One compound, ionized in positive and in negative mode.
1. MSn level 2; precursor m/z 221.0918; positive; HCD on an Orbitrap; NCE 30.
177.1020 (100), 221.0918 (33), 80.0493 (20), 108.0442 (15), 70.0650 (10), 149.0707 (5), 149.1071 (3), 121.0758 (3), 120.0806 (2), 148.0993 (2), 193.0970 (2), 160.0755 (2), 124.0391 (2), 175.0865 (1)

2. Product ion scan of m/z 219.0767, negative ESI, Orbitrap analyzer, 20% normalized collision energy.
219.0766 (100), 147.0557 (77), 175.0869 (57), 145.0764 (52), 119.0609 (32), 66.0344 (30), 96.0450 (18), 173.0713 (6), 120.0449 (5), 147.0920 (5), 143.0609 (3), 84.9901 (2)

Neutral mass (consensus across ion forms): 220.0845 from 221.0918 as [M+H]+, 220.0840 from 219.0767 as [M-H]-
- Formula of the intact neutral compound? C11H12N2O3
- What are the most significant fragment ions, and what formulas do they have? from the [M-H]- precursor, 175.0869 C10H11N2O-; 147.0557 C8H7N2O-; 145.0764 C9H9N2-; 119.0609 C7H7N2-; 66.0344 C4H4N-
- Can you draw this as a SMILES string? O=C(O)C1CCCN1C(=O)c1ccncc1
